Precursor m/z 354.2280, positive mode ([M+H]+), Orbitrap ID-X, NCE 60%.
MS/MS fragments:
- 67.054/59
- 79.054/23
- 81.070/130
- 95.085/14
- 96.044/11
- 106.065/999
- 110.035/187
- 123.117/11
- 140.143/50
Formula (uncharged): C20H27N5O
Substructures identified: urea; pyridine; piperidine; pyrazole
Structure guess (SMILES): CC1CCN(C(=O)Nc2ccn(CCc3ccncc3)n2)CC12CCC2
